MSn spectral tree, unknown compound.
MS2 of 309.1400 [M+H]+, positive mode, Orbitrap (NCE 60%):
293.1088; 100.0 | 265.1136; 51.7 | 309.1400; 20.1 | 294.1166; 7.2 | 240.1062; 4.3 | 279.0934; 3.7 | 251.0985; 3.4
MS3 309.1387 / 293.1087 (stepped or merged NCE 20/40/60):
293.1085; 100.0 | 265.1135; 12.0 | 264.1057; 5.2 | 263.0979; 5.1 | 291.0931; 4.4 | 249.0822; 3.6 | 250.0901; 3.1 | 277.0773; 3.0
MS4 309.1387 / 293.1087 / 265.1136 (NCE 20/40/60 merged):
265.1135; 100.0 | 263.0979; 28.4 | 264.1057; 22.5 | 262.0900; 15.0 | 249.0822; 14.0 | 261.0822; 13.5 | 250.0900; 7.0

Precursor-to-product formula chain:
C19H18FN2O+, minus CH4 gives C18H14FN2O+, minus CO gives C17H14FN2+
Suggest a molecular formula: C19H17FN2O
Structure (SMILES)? COc1cccc(N2CCc3c(C)nc4c(F)cccc4c32)c1
